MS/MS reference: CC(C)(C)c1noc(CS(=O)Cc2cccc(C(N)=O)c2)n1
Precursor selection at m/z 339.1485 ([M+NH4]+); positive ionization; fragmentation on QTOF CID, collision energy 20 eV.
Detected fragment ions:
305.096,100 "C15H17N2O3S+"
322.123,64 "C15H20N3O3S+"
134.062,55
224.036,7
166.005,7
188.062,7
140.094,7 "C7H12N2O+"
307.092,6
281.134,6
Ion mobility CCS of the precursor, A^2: 258.1
